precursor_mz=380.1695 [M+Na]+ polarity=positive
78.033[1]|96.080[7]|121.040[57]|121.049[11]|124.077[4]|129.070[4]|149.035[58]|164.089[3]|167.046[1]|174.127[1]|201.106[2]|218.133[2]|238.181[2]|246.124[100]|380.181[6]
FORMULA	C18H23N5O3
GROUPS	amide, pyridine
SMILES	CC(C)c1nc(C2CCCCCN2C(=O)c2ccc(C(N)=O)cn2)no1
NAME	6-{2-[5-(propan-2-yl)-1,2,4-oxadiazol-3-yl]azepane-1-carbonyl}pyridine-3-carboxamide
INSTRUMENT	Bruker timsTOF Pro 2
COLLISION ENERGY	40 eV
CCS	197.8
